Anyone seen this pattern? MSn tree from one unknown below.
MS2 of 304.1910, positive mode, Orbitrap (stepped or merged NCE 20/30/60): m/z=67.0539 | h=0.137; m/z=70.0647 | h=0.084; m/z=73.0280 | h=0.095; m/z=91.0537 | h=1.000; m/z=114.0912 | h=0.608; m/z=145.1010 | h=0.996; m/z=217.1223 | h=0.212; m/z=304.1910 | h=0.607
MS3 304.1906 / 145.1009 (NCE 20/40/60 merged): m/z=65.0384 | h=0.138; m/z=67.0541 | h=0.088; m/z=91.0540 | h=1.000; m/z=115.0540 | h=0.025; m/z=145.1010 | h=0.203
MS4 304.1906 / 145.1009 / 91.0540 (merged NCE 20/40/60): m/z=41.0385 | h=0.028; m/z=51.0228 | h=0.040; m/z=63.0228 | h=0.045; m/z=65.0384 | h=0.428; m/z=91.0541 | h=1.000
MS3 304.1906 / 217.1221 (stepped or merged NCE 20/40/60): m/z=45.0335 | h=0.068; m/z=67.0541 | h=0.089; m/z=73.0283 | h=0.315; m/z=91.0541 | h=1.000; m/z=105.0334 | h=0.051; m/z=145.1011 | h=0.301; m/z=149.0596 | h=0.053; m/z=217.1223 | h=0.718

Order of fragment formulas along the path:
C18H26NO3+, minus C7H13NO3 gives C11H13+, minus C4H6 gives C7H7+
C18H26NO3+, minus C4H9NO gives C14H17O2+
1. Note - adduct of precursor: [M+H]+
2. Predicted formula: C18H25NO3
3. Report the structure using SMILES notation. c1ccccc1C1(C(=O)OCCN2CCOCC2)CCCC1
